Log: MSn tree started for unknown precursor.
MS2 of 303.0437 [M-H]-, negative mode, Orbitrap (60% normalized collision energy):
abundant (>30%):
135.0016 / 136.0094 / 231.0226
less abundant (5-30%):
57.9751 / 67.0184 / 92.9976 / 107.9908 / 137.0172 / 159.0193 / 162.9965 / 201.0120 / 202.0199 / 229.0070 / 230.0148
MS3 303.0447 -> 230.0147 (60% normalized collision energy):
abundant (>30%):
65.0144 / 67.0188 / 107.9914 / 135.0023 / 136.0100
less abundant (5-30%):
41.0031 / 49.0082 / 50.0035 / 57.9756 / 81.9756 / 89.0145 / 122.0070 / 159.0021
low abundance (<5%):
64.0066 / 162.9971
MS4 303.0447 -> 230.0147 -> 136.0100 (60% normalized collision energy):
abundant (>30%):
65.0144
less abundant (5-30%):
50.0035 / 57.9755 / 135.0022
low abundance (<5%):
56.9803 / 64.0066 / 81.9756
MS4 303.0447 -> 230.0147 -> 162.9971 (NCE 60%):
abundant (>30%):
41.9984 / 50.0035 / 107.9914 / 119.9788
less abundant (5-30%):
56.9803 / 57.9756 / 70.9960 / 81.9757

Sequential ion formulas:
C14H11N2O4S- -(C3H5O2)-> C11H6N2O2S- -(C5H2O2)-> C6H4N2S-
C14H11N2O4S- -(C3H5O2)-> C11H6N2O2S- -(C4H3O)-> C7H3N2OS-
Predicted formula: C14H12N2O4S. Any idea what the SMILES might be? c1ccoc1C(=O)Nc1sc(C(=O)OCC)c(C)c1C#N.
